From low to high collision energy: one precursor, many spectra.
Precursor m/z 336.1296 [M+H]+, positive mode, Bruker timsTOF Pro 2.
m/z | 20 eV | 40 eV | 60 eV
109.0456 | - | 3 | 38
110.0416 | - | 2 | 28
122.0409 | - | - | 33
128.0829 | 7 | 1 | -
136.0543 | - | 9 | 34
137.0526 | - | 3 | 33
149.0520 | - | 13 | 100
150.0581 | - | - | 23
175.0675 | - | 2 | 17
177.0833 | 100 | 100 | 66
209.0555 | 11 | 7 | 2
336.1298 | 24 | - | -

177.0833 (C10H10FN2+) rules the low-energy spectrum, and 149.0520 (C8H6FN2+) rules the high-energy one.
Question: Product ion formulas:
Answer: 209.0555 C10H10FN2S+; 177.0833 C10H10FN2+; 175.0675 C10H8FN2+; 149.0520 C8H6FN2+; 109.0456 C7H6F+
Question: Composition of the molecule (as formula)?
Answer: C15H18FN5OS
Question: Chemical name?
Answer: 1-ethyl-5-fluoro-2-({[4-(2-methoxyethyl)-4H-1,2,4-triazol-3-yl]sulfanyl}methyl)-1H-1,3-benzodiazole
Question: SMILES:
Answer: CCn1c(CSc2nncn2CCOC)nc2cc(F)ccc21
